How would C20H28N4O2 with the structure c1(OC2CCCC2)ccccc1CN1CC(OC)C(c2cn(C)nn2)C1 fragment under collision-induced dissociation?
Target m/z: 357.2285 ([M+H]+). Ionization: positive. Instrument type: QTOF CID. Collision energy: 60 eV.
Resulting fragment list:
{"data": [[77.039, 37, "C6H5+"], [79.054, 24, "C6H7+"], [91.054, 3, "C7H7+"], [107.049, 100, "C7H7O+"]]}
CCS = 185.5
